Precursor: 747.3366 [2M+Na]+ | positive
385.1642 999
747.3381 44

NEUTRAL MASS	362.1743
FORMULA	C21H22N4O2
FRAGMENTS	385.1642 C21H22N4NaO2+
INSTRUMENT	Bruker timsTOF Pro 2
COLLISION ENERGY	20 eV
CCS	292.2
